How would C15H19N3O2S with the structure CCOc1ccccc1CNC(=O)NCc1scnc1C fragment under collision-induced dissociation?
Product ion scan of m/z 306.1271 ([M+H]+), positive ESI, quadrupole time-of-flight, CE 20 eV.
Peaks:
91.0544 27 C7H7+
100.0219 50 C4H6NS+
107.0858 34 C8H11+
112.0219 51 C5H6NS+
135.0811 999 C9H11O+
155.0281 283 C6H7N2OS+
306.1275 693 C15H20N3O2S+
